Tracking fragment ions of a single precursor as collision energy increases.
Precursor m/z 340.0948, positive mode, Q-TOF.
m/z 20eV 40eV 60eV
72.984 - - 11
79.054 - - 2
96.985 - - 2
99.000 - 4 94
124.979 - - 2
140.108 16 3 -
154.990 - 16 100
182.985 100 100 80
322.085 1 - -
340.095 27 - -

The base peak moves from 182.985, C8H4ClO3+, at the lowest energy to 154.990, C7H4ClO2+, at the highest.
Question: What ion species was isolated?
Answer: [M+H]+
Question: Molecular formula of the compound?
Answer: C16H18ClNO5
Question: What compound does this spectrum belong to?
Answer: 3-[1-(7-chloro-1,3-dioxaindane-5-carbonyl)piperidin-2-yl]propanoic acid
Question: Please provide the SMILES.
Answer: O=C(O)CCC1CCCCN1C(=O)c1cc(Cl)c2c(c1)OCO2
